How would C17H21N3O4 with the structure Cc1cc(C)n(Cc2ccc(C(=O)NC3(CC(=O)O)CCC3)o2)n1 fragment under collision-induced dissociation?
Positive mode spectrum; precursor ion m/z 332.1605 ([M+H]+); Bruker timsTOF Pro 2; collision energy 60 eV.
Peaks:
77.039: 53; 79.054: 11; 86.024: 11; 91.054: 13; 95.049: 54; 107.049: 98; 119.049: 39; 120.045: 100
Collision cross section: 179.1
